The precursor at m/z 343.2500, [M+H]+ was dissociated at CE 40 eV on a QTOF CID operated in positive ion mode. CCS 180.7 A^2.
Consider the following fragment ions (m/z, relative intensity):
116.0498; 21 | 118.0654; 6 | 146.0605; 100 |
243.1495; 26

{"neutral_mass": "342.2420", "precursor_ion": "C20H31N4O+", "fragments": "243.1495 C15H19N2O+; 146.0605 C9H8NO+; 118.0654 C8H8N+; 116.0498 C8H6N+", "formula": "C20H30N4O", "rdbe": "8", "groups": "methoxy; tertiary amine; nitrile; benzene ring; piperazine", "smiles": "N#Cc1ccc(OC)c(CN2CCCCC(N3CCN(C)CC3)C2)c1"}
